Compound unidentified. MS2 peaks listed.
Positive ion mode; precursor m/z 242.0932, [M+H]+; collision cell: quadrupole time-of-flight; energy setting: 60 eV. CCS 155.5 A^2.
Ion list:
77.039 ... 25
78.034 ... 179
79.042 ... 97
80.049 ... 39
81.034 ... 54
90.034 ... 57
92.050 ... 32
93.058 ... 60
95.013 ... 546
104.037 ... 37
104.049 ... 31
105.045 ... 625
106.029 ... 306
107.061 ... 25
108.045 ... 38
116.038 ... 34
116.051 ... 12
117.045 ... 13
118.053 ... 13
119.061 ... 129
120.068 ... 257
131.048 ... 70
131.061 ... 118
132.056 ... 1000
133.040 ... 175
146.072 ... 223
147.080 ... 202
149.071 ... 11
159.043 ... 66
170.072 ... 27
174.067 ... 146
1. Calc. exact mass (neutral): 241.0851
2. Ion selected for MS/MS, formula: C13H12N3O2+
3. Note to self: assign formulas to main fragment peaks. 174.067 C9H8N3O+; 146.072 C8H8N3+; 132.056 C7H6N3+; 131.061 C8H7N2+; 119.061 C7H7N2+; 116.038 C7H4N2+; 95.013 C5H3O2+
4. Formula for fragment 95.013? C5H3O2+
5. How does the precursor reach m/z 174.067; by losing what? C4H4O
6. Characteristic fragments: 77.039 = phenyl
7. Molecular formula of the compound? C13H11N3O2
8. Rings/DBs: 10
9. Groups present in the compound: amide; benzene ring; furan; imidazole
10. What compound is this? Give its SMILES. Cn1cnc2cc(NC(=O)c3ccco3)ccc21
